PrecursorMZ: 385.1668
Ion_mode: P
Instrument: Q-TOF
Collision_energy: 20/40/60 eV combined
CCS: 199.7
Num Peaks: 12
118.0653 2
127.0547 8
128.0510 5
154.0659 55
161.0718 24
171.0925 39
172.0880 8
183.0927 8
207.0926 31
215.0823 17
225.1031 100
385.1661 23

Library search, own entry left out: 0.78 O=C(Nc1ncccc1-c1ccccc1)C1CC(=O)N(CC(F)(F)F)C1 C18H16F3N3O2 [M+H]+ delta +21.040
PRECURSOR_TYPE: [M+H]+
Candidate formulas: C16H26F2O8 (-0.1 ppm), C16H20N10S (+0.6 ppm), C23H20N4O2 (+2.3 ppm), C16H17FN10O (+6.4 ppm), C23H25FO2S (+9.4 ppm); 100 CHNOPSFCl formulas within 10 ppm
Provide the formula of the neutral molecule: C23H20N4O2
Peak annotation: 225.1031 C14H13N2O+; 215.0823 C12H11N2O2+; 207.0926 C14H11N2+; 183.0927 C12H11N2+; 172.0880 C10H10N3+; 171.0925 C11H11N2+; 161.0718 C9H9N2O+; 154.0659 C11H8N+
Annotation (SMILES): Cc1cccc2c(=O)n(CCC(=O)Nc3ccc(-c4ccccc4)cn3)cnc12
